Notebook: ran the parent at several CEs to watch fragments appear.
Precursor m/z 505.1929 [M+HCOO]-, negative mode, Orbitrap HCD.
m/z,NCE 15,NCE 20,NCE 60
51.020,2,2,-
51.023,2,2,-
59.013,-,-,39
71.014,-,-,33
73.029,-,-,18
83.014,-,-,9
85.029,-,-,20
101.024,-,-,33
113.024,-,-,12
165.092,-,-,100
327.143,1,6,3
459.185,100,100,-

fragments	165.092 C10H13O2-; 113.024 C5H5O3-; 101.024 C4H5O3-; 85.029 C4H5O2-; 73.029 C3H5O2-; 71.014 C3H3O2-; 59.013 C2H3O2-
formula	C21H32O11
class	Lipids and lipid-like molecules > Fatty Acyls > Fatty acyl glycosides
np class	Shikimates and Phenylpropanoids > Phenylethanoids (C6-C2) > Phenylethanoids
smiles	CC(CCc1ccc(O)cc1)OC1OC(COC2OCC(O)(CO)C2O)C(O)C(O)C1O
